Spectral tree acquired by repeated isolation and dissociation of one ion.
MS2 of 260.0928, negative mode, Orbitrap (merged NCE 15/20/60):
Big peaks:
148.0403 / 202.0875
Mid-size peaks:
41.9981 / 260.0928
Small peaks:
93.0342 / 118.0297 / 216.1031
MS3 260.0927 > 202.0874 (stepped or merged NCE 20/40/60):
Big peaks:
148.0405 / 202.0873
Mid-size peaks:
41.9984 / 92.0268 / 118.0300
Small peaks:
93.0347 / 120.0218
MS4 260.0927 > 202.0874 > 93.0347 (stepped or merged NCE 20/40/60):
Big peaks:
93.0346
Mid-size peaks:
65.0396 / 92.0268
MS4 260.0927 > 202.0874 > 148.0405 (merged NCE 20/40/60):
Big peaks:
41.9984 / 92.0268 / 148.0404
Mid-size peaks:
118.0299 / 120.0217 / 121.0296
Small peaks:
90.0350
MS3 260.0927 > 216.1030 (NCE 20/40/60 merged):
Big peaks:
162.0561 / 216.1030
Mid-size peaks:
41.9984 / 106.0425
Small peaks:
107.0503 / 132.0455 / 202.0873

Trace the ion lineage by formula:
C14H14NO4- -(C2H2O2)-> C12H12NO2- -(C6H7NO)-> C6H5O-
C14H14NO4- -(C2H2O2)-> C12H12NO2- -(C4H6)-> C8H6NO2-
C14H14NO4- -(CO2)-> C13H14NO2-
Q: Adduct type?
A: [M-H]-
Q: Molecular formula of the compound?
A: C14H15NO4
Q: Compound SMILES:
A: O=C(O)COc1ccc(C(=O)N2CC=CCC2)cc1
